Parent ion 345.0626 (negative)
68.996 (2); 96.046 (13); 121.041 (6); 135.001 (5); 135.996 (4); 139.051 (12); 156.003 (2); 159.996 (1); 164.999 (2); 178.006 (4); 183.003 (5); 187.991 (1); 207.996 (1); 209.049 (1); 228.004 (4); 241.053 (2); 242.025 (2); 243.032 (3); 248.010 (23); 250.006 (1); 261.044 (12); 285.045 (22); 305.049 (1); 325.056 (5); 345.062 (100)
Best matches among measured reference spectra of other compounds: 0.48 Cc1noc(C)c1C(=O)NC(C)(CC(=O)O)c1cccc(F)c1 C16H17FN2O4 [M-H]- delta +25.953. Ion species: [M-H]-. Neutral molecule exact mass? 346.0696. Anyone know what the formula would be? C15H14ClF3N2O2. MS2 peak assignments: 285.045 C15H10ClN2O2-; 248.010 C10H6ClF3NO-; 96.046 C5H6NO-. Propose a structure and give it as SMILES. Cc1nc(C)c(C(=O)NC(CC(F)(F)F)c2ccc(Cl)cc2)o1. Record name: N-[1-(4-chlorophenyl)-3,3,3-trifluoropropyl]-2,4-dimethyl-1,3-oxazole-5-carboxamide. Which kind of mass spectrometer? Bruker timsTOF Pro 2. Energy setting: 20/40/60 eV combined. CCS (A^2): 178.8.
